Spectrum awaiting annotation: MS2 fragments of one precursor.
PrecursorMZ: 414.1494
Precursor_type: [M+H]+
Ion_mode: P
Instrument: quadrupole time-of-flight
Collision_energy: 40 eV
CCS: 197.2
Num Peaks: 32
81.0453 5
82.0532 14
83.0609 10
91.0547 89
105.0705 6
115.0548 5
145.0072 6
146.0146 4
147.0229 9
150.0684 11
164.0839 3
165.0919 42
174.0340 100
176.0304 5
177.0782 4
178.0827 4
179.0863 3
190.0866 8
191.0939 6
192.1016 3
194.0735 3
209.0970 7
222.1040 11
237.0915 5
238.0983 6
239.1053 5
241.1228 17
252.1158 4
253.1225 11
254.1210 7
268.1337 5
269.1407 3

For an [M+H]+ ion, the uncharged species has mass 414.1494 - 1.0073 = 413.1421 Da.
Considering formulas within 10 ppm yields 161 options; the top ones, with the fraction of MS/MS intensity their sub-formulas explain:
C21H21ClFN5O +0.6 ppm, 98%
C19H17F2N7O2 +2.3 ppm, 100%
C21H23N3O4S +2.9 ppm, 100%
Both C21H23N3O4S and C19H17F2N7O2 annotate the same product ions, yet the formula is C21H23N3O4S (+2.9 ppm, RDBE 12).
Product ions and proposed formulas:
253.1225 C17H17O2+, loss of C4H7N3O2S
241.1228 C16H17O2+, loss of C5H7N3O2S
209.0970 C15H13O+, loss of C6H11N3O3S
190.0866 C11H12NO2+, loss of C10H12N2O2S
165.0919 C10H13O2+, loss of C11H11N3O2S
105.0705 C8H9+, loss of C13H15N3O4S
91.0547 C7H7+, loss of C14H17N3O4S; benzyl/tropylium
83.0609 C4H7N2+, loss of C17H17NO4S
82.0532 C4H6N2+, loss of C17H18NO4S
Which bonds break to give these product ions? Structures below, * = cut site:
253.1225 *CCc1cc(OC)c(OC)cc1C(*)c1ccccc1
241.1228 *Cc1cc(OC)c(OC)cc1C(*)c1ccccc1
190.0866 *C1c2cc(OC)c(OC)cc2CCN1*
165.0919 *CCc1cc(OC)c(OC)cc1*
Record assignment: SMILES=COc1cc2c(cc1OC)C(c1ccccc1)N(S(=O)(=O)c1ccnn1C)CC2; formula=C21H23N3O4S
